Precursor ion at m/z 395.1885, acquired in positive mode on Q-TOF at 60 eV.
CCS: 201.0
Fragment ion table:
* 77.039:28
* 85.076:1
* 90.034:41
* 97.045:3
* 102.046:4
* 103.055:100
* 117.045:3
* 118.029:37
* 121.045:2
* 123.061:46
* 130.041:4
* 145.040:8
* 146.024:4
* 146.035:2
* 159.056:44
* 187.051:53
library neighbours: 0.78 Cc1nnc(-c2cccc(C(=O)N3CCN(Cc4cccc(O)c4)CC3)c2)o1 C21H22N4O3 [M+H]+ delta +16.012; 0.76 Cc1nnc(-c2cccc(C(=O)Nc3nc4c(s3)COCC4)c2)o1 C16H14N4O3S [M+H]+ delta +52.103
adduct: [M+H]+
formula: C22H23FN4O2
smiles: Cc1nnc(-c2cccc(C(=O)N3CCN(C(C)c4cccc(F)c4)CC3)c2)o1
name: 1-[1-(3-fluorophenyl)ethyl]-4-[3-(5-methyl-1,3,4-oxadiazol-2-yl)benzoyl]piperazine
